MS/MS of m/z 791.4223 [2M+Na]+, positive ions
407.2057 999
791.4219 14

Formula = C21H28N4O3
Instrument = Bruker timsTOF Pro 2
Collision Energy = 20/40/60 eV combined
Ccs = 280.1
